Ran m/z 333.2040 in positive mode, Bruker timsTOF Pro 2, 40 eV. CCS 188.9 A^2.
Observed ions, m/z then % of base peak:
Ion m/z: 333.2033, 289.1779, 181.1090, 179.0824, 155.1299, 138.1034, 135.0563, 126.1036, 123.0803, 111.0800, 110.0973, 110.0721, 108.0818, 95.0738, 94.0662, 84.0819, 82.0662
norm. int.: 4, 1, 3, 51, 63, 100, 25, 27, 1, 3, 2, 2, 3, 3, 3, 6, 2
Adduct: [M+H]+
Formula: C16H24N6O2
Smiles: n1nc(CNC(=O)c2n[nH]c3c2CC(C)OC3C)n(C)c1C(C)C
